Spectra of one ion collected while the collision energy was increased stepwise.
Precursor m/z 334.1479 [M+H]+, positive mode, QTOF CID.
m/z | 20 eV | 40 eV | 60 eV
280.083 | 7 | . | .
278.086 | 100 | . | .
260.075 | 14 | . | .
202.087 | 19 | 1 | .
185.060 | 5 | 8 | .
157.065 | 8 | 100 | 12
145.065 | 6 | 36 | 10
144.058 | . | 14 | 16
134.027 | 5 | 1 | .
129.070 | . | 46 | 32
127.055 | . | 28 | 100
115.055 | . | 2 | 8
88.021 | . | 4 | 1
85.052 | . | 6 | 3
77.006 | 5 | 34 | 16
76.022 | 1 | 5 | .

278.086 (C14H16NO3S+) dominates at low energy and 127.055 (C10H7+) at high energy.
Fragments: 278.086 C14H16NO3S+; 260.075 C14H14NO2S+; 202.087 C12H12NO2+; 157.065 C11H9O+; 145.065 C10H9O+; 144.058 C10H8O+; 129.070 C10H9+; 127.055 C10H7+
Formula: C18H23NO3S
Smiles: CC(C)(C)S(=O)CCNC(=O)COc1ccc2ccccc2c1
